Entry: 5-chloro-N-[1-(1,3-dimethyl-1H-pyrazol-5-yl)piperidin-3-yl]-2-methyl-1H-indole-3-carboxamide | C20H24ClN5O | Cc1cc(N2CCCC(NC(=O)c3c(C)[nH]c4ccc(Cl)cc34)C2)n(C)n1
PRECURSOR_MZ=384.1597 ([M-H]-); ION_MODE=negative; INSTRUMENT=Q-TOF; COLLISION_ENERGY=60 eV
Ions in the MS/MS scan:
[
	164.0279(100) = C9H7ClN-
	189.0231(14) = C10H6ClN2-
	128.0503(9) = C9H6N-
	153.0453(4) = C10H5N2-
]
Ion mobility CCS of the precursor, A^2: 197.0
